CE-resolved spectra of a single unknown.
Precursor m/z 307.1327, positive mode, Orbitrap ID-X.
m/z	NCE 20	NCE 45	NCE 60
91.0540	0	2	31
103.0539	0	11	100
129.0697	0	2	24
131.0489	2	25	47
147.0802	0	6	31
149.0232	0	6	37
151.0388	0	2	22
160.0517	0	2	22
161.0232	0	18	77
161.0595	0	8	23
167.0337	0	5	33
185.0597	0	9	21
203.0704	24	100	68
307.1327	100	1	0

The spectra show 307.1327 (C20H19O3+) as the strongest signal at low energy, with 103.0539 (C8H7+) taking its place at high energy.
Ionization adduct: [M+H]+
Exercise: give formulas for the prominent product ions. 203.0704 C12H11O3+; 185.0597 C12H9O2+; 161.0595 C10H9O2+; 161.0232 C9H5O3+; 160.0517 C10H8O2+; 147.0802 C10H11O+; 131.0489 C9H7O+; 129.0697 C10H9+
Based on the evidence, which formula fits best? C20H18O3
Chemical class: Chalcones and dihydrochalcones
What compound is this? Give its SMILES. CC1(C)C=Cc2c(ccc(C(=O)C=Cc3ccccc3)c2O)O1
Which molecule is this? lonchocarpin
Natural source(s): Pongamia pinnata, Lonchocarpus sericeus, among others
